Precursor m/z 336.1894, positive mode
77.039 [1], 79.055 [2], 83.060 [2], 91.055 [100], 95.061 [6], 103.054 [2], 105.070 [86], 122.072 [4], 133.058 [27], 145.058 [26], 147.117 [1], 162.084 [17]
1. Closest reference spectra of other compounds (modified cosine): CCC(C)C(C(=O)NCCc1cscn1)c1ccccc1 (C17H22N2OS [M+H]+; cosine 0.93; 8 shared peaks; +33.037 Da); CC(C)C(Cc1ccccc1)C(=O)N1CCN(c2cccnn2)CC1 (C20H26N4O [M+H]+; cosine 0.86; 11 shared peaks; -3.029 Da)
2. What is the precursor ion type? [M+H]+
3. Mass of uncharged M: 335.1809
4. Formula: C18H23F2N3O
5. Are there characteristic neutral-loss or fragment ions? 91.055 = benzyl/tropylium
6. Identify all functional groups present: amide, benzene ring, imidazole
7. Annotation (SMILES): CCC(C)C(C(=O)NCCc1nccn1C(F)F)c1ccccc1
8. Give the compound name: N-{2-[1-(difluoromethyl)-1H-imidazol-2-yl]ethyl}-3-methyl-2-phenylpentanamide
9. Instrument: Bruker timsTOF Pro 2
10. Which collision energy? 40 eV
11. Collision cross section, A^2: 179.2
